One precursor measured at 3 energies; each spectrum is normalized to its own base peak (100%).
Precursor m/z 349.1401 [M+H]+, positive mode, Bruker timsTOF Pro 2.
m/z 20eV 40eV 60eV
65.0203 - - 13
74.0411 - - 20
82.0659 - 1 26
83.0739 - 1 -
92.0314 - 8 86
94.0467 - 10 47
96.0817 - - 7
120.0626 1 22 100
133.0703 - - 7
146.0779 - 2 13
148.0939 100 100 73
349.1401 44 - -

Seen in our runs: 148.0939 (C7H12F2N+) tops the low-energy scan, 120.0626 (C5H8F2N+) tops the high-energy scan.
- Which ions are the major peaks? 148.0939 C7H12F2N+, 146.0779 C7H10F2N+, 120.0626 C5H8F2N+, 94.0467 C3H6F2N+, 92.0314 C3H4F2N+, 82.0659 C5H8N+, 74.0411 C3H5FN+, 65.0203 C2H3F2+
- Molecular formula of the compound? C15H22F2N2O3S
- Resolved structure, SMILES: c1ccc(S(=O)(=O)NC2CCN(CC(F)F)CC2)cc1OCC
